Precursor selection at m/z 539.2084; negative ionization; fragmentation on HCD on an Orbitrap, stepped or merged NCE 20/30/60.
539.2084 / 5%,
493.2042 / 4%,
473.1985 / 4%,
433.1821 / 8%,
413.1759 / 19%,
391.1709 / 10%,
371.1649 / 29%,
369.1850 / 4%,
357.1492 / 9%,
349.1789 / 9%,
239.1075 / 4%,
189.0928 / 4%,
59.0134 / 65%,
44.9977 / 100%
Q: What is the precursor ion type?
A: [M+HCOO]-
Q: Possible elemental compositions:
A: C27H33F3O3S (-0.1 ppm), C22H39O8PS (-0.3 ppm), C21H33ClF2N4O5 (-1.1 ppm), C26H32F2O7 (-2.9 ppm); 152 CHNOPSFCl formulas within 5 ppm
Q: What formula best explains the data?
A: C26H32F2O7
Q: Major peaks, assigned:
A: 493.2042 C26H31F2O7-; 473.1985 C26H30FO7-; 239.1075 C16H15O2-; 59.0134 C2H3O2-; 44.9977 CHO2-
Q: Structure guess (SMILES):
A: CC(=O)OCC(=O)C1(OC(C)=O)C(C)CC2C3CC(F)C4=CC(=O)C=CC4(C)C3(F)C(O)CC21C
Q: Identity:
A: Diflorasone diacetate
